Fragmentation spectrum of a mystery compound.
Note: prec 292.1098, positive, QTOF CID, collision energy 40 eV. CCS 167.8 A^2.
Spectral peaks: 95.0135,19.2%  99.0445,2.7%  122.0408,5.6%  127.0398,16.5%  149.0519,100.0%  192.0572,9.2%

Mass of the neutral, [M+H]+ basis: 292.1098 - 1.0073 = 291.1025 Da
10 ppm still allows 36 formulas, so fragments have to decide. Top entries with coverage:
C15H18NO3P +0.3 ppm, 96%
C14H14FN3O3 +2.1 ppm, 100%
C8H15FN7O2P +5.6 ppm, 100%
Result: C14H14FN3O3 (+2.1 ppm, RDBE 9). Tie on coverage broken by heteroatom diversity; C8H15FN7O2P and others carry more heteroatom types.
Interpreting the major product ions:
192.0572 C9H7FN3O+, loss of C5H8O2
149.0519 C8H6FN2+, loss of C6H9NO3
127.0398 C6H7O3+, loss of C8H8FN3
These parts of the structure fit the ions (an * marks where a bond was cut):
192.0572 *C(=O)NCc1nc2cc(F)ccc2[nH]1
149.0519 *Cc1nc2cc(F)ccc2[nH]1
127.0398 *C(=O)C1(C(=O)OC)CC1
Record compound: methyl 1-{[(5-fluoro-1H-1,3-benzodiazol-2-yl)methyl]carbamoyl}cyclopropane-1-carboxylate [C14H14FN3O3] COC(=O)C1(C(=O)NCc2nc3cc(F)ccc3[nH]2)CC1
